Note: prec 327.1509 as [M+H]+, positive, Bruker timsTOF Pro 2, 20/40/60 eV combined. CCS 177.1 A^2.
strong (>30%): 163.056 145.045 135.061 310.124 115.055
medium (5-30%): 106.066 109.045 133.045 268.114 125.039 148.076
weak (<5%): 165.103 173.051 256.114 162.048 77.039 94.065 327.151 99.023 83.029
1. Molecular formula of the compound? C19H19FN2O2
2. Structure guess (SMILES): NC(=O)CCN(C(=O)C1CC1c1cccc(F)c1)c1ccccc1
